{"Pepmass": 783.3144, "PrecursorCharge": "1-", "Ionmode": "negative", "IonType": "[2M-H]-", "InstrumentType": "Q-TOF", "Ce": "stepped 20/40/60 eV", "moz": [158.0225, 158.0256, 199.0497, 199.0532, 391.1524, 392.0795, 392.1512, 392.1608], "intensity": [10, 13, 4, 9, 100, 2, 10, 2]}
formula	C20H20N6O3
fragments	391.1524 C20H19N6O3-
groups	amide; pyridine; furan
smiles	n12c(nnc1CNC(=O)c1cc(-c3ccco3)nc3onc(C)c13)CCCCC2
